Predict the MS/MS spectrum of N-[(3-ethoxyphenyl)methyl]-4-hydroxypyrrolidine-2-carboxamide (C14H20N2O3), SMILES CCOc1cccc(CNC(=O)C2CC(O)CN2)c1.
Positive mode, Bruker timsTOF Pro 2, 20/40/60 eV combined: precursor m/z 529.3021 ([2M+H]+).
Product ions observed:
strong (>30%): 265.1552
medium (5-30%): 86.0612 135.0816 152.1088
weak (<5%): 220.1342
